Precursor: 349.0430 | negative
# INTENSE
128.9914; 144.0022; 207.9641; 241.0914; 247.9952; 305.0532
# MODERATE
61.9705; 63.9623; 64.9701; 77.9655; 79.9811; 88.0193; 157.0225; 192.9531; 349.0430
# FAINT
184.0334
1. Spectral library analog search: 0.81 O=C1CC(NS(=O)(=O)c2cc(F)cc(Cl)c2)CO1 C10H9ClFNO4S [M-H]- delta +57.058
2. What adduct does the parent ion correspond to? [M-H]-
3. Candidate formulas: C13H16ClFN2O4S (-0.2 ppm), C12H16FN2O5PS (+0.3 ppm), C11H18ClF3N2OS2 (+0.5 ppm), C12H14ClF2N4O2P (-2.3 ppm), C9H17F2N2O6PS (-2.9 ppm); 69 CHNOPSFCl formulas within 5 ppm
4. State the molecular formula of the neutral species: C13H16ClFN2O4S
5. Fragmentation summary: 305.0532 C12H15ClFN2O2S-; 247.9952 C9H8ClFNO2S-; 207.9641 C6H4ClFNO2S-; 192.9531 C6H3ClFO2S-; 128.9914 C6H3ClF-; 77.9655 NO2S-; 64.9701 HO2S-; 63.9623 O2S-
6. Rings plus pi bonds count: 6
7. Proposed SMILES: O=C(O)CN1CCC(NS(=O)(=O)c2cc(F)cc(Cl)c2)CC1
8. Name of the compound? 2-[4-(3-chloro-5-fluorobenzenesulfonamido)piperidin-1-yl]acetic acid
9. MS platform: Orbitrap ID-X, MSn scans merged into one pseudo-MS2
10. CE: NCE 20/30/40/60 merged
